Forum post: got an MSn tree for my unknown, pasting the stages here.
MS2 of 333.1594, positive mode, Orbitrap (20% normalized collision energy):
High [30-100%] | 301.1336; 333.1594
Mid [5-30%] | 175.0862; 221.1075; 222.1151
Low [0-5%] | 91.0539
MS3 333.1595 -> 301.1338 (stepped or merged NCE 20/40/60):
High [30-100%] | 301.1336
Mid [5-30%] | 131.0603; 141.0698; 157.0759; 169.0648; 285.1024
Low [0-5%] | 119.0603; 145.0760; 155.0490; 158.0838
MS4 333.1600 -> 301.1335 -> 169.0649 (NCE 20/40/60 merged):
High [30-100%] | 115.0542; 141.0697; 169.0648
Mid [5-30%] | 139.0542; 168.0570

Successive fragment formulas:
C21H21N2O2+ -(CH4O)-> C20H17N2O+ -(C8H8N2)-> C12H9O+
- How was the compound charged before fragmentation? [M+H]+
- Which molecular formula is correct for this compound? C21H20N2O2
- Proposed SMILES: COCc1nc2ccccc2n1CCOc1cccc2ccccc12
